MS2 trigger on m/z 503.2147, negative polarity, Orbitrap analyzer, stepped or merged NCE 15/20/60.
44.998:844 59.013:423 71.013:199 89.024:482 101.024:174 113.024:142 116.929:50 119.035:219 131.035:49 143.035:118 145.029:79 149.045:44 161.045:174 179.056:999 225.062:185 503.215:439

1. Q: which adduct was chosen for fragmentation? [M+HCOO]-
2. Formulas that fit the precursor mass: C26H35ClN2OS (+1.4 ppm), C22H34O10 (+2.8 ppm), C18H31ClF4N6O (-4.2 ppm); 77 CHNOPSFCl formulas within 5 ppm
3. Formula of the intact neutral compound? C22H34O10
4. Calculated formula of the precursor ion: C23H35O12-
5. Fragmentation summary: 179.056 C6H11O6-; 119.035 C4H7O4-; 89.024 C3H5O3-; 59.013 C2H3O2-; 44.998 CHO2-
6. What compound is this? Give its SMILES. C=C(C(=O)OC)C1CCC2(C)C(OC3OC(CO)C(O)C(O)C3O)CC(=O)C(C)C2C1O
